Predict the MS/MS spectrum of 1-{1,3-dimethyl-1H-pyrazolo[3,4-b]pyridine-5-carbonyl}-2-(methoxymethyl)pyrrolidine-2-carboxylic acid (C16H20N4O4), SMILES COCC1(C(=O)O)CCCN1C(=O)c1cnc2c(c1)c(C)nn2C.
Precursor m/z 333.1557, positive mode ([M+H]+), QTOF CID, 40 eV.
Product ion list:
HIGH (above 30% of base peak): m/z 174.0670 [C9H8N3O+]
MID (5-30%): m/z 146.0721 [C8H8N3+]; 176.0827 [C9H10N3O+]
LOW (below 5%): m/z 114.0922 [C6H12NO+]; 301.1303 [C15H17N4O3+]
Collision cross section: 179.2
